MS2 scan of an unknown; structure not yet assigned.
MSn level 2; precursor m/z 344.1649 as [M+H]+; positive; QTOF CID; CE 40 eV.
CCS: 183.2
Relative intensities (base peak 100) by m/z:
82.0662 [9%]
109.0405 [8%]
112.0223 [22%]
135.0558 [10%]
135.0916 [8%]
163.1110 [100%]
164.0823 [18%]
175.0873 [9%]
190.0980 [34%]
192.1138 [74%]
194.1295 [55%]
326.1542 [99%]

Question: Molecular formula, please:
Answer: C15H25N3O4S
Question: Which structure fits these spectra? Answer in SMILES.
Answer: Cc1nc(C2CCN(S(=O)(=O)CCC(C)C)CC2)[nH]c1C(=O)O
Question: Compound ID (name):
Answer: 4-methyl-2-[1-(3-methylbutanesulfonyl)piperidin-4-yl]-1H-imidazole-5-carboxylic acid
